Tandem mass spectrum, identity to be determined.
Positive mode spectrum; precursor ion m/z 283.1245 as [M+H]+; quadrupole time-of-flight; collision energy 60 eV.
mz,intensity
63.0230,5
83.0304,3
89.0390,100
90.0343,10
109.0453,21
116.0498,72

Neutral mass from [M+H]+: 283.1245 - 1.0073 = 282.1172 Da.
Accurate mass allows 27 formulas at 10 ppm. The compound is C17H15FN2O (+1.4 ppm, 11 rings plus double bonds).
Interpretation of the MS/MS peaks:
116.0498 C8H6N+, loss of C9H10FNO
109.0453 C7H6F+, loss of C10H10N2O; fluorobenzyl
89.0390 C7H5+, loss of C10H11FN2O
Fragments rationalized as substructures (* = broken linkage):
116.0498 *Cc1cccc(C#N)c1
109.0453 *Cc1ccc(F)cc1
So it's CN(Cc1cccc(C#N)c1)C(=O)Cc1ccc(F)cc1, which fits C17H15FN2O.
